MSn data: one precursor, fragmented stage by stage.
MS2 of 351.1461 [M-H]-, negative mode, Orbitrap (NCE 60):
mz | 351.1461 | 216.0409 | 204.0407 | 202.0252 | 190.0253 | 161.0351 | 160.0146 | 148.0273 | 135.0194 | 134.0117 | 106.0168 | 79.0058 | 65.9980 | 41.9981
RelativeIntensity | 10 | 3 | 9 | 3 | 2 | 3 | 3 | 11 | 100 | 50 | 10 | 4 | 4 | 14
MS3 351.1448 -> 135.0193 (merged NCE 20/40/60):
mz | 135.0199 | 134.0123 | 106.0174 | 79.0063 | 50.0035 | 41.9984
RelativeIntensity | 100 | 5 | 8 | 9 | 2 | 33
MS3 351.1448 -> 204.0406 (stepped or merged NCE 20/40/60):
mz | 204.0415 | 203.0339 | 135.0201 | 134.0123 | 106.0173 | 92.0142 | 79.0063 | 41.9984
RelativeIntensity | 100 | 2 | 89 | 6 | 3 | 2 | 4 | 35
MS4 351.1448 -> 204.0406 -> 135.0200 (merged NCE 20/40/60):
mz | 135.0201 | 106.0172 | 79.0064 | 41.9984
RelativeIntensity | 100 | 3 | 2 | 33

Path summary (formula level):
C19H19N4O3- -(C13H16N2O)-> C6H3N2O2-
C19H19N4O3- -(C10H13N)-> C9H6N3O3- -(C3H3NO)-> C6H3N2O2-
Formula	C19H20N4O3
Smiles	Cc1cccc(N2CCN(C(=O)c3ccc4oc(=O)[nH]c4n3)CC2)c1C
